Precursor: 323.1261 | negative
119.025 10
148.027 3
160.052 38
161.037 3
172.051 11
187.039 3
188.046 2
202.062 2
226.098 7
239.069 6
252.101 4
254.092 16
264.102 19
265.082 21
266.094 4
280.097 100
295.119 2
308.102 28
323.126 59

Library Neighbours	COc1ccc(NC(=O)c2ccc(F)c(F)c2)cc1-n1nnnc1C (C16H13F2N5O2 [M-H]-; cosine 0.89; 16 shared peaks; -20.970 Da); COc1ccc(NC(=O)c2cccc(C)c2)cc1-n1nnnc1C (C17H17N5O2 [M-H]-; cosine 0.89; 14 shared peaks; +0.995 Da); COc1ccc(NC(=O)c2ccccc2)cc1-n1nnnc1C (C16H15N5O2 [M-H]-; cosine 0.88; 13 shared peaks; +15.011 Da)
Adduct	[M-H]-
Formula	C16H16N6O2
Precursor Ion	C16H15N6O2-
Neutral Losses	CH3 (a methyl radical) to 308.102
Smiles	COc1ccc(NC(=O)c2ccc(C)nc2)cc1-n1nnnc1C
Instrument	Bruker timsTOF Pro 2
Collision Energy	20 eV
Ccs	193.3
